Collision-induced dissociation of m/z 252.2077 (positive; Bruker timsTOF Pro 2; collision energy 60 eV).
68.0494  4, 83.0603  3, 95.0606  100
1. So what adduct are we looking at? [M+H]+
2. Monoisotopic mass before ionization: 251.1998
3. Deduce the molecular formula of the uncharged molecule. C14H25N3O
4. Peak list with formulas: 95.0606 C5H7N2+; 68.0494 C4H6N+
5. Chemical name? {[(2S,3R)-2-tert-butyloxolan-3-yl]methyl}[(1-methyl-1H-pyrazol-5-yl)methyl]amine
6. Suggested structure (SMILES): C(NCC1CCOC1C(C)(C)C)c1ccnn1C
